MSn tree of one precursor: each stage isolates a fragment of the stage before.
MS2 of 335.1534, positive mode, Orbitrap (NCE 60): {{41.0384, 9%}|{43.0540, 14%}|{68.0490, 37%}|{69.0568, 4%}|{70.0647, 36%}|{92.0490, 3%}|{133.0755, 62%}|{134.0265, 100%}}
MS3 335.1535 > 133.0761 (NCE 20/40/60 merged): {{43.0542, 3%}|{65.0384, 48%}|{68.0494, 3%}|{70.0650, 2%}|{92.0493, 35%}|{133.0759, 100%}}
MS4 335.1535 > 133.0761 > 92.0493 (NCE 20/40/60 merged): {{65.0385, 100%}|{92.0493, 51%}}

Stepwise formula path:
C16H23N4O2S+ -(C8H14N2O2S)-> C8H9N2+ -(C2H3N)-> C6H6N+
Identify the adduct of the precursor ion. [M+H]+
MolecularFormula: C16H22N4O2S
Assigned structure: Cc1nc2ccccc2n1C1CCN(S(=O)(=O)N2CCCC2)C1
